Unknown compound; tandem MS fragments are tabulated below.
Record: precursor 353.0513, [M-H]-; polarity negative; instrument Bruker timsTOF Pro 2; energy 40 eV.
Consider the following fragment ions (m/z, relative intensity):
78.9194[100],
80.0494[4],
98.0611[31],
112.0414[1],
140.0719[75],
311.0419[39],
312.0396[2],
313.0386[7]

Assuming [M-H]-, what neutral mass results? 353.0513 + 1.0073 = 354.0586 Da.
Elemental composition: C15H19BrN2O3, +1.9 ppm, RDBE 7.
Working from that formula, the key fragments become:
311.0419 C13H16BrN2O2-, loss of ketene (C2H2O)
140.0719 C7H10NO2-, loss of C8H8BrNO
98.0611 C5H8NO-, loss of C10H10BrNO2
80.0494 C5H6N-, loss of C10H12BrNO3
78.9194 Br-, loss of C15H18N2O3; bromide
Portions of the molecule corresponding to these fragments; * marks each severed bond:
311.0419 *N1CCCC(O)(C(=O)NCc2cccc(Br)c2)C1
140.0719 *C1(O)CCCN(C(C)=O)C1
We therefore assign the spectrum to CC(=O)N1CCCC(O)(C(=O)NCc2cccc(Br)c2)C1, a compound of formula C15H19BrN2O3.
